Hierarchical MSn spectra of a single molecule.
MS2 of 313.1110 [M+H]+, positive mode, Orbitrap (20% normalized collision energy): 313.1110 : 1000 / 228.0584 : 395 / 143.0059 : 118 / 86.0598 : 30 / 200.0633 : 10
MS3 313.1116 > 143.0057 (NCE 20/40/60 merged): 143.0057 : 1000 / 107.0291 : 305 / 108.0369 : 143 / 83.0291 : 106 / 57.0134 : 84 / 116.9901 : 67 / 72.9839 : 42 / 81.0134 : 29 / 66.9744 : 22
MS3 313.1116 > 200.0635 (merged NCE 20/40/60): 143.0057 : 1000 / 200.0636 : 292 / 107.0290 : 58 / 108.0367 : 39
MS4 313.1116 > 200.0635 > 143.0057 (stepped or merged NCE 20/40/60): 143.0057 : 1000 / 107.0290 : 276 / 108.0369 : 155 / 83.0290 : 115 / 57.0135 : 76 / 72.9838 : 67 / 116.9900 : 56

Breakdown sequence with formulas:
C15H19ClFN2O2+ -(C8H14N2O2)-> C7H5ClF+
C15H19ClFN2O2+ -(C5H7NO2)-> C10H12ClFN+ -(C3H7N)-> C7H5ClF+
1. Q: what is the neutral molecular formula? C15H18ClFN2O2
2. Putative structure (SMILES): O=C(NC1CC1)C1CN(Cc2c(F)cccc2Cl)CCO1
